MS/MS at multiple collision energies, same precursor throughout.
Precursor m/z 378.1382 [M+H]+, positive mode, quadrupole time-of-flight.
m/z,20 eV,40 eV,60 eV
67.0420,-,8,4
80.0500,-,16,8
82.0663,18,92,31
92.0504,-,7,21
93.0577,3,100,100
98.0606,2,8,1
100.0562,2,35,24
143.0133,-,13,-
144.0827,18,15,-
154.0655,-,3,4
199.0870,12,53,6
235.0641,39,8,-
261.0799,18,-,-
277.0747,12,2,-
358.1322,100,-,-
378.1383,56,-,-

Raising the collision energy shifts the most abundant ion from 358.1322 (C19H21ClN3O2+) to 93.0577 (C6H7N+).
FRAGMENTS	358.1322 C19H21ClN3O2+, 277.0747 C14H14ClN2O2+, 199.0870 C12H11N2O+, 144.0827 C7H11FNO+, 100.0562 C5H7FN+, 93.0577 C6H7N+, 82.0663 C5H8N+, 80.0500 C5H6N+
FORMULA	C19H21ClFN3O2
SMILES	O=C(CC1CCNCC1F)Nc1ccc(OCc2cccnc2)c(Cl)c1
